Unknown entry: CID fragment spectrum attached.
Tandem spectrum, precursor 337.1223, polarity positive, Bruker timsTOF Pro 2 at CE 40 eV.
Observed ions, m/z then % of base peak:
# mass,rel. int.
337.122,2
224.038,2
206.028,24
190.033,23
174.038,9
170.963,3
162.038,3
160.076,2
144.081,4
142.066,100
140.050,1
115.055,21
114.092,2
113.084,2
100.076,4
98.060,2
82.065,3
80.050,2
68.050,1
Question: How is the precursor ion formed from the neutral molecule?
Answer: [M+H]+
Question: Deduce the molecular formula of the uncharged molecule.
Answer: C16H20N2O4S
Question: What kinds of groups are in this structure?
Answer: alcohol; methoxy; sulfonamide; benzene ring; pyridine; pyrrolidine
Question: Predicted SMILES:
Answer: COC1CC(CO)N(S(=O)(=O)c2cccc3cc(C)cnc23)C1
